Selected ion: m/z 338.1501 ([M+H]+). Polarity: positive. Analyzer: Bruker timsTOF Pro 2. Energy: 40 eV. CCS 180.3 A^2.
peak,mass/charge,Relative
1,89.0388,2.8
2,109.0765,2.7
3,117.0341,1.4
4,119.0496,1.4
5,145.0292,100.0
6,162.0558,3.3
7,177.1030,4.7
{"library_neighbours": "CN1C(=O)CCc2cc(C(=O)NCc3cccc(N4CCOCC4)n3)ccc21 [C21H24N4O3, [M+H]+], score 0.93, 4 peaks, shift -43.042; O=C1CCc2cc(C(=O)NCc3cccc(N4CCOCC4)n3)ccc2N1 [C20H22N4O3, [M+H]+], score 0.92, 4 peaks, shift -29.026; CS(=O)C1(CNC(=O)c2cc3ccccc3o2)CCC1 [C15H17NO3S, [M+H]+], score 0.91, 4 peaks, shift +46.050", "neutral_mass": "337.1426", "formula": "C19H19N3O3", "smiles": "c1ccc2c(C(=O)NC3(c4noc(C5CC5)n4)CCCC3)coc2c1"}
